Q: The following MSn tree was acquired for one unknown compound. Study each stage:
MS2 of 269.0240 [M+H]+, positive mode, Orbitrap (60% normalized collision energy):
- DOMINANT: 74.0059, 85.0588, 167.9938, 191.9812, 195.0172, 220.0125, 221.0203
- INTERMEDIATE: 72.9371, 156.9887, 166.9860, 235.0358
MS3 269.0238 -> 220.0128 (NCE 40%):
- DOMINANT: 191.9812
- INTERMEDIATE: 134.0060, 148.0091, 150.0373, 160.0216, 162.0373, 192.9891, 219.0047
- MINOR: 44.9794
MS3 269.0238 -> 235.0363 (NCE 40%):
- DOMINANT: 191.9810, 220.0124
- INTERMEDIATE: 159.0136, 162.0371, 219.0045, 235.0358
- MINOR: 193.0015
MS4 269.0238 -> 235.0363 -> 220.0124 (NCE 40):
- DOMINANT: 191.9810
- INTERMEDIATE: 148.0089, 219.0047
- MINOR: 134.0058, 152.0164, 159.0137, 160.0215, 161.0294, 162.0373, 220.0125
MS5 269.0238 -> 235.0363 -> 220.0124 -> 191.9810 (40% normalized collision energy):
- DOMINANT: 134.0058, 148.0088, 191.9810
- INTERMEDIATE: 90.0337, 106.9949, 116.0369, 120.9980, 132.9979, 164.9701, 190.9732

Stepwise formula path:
C11H13N2S3+ -(CH5S)-> C10H8N2S2+
C11H13N2S3+ -(H2S)-> C11H11N2S2+ -(CH3)-> C10H8N2S2+ -(C2H4)-> C8H4N2S2+
Which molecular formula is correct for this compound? C11H12N2S3
Connectivity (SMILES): CSc1nc2sc3c(c2c(=S)[nH]1)CCCC3
